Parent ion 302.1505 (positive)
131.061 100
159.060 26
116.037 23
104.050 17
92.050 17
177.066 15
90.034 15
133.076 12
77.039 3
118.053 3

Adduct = [M+H]+
Neutral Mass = 301.1426
Candidate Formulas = C16H19N3O3 (+1.9 ppm), C12H23F3NO2P (+4.6 ppm), C10H21F2N3O5 (-5.7 ppm), C11H19F4N3O2 (+6.3 ppm), C16H19F4N (-7.1 ppm); 30 CHNOPSFCl formulas within 10 ppm
Formula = C16H19N3O3
Fragments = 177.066 C9H9N2O2+; 131.061 C8H7N2+; 116.037 C7H4N2+; 92.050 C6H6N+; 90.034 C6H4N+
Smiles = CCN1CC(COC(=O)c2ccc3c(c2)ncn3C)CC1=O
Instrument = Bruker timsTOF Pro 2
Collision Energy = 60 eV
Ccs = 170.3
